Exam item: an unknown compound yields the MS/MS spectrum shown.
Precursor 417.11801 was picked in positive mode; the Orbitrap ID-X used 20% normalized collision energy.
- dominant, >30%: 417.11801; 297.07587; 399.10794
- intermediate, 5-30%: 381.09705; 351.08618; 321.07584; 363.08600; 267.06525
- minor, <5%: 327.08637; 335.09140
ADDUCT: [M+H]+
PRECURSOR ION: C21H21O9+
NEUTRAL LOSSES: H2O (water) to 399.10794, H4O2 (two waters) to 381.09705
FORMULA: C21H20O9
RDBE: 12
GROUPS: phenol, alcohol, benzene ring
NAME: Puerarin
SMILES: O=c1c(-c2ccc(O)cc2)coc2c(C3OC(CO)C(O)C(O)C3O)c(O)ccc12
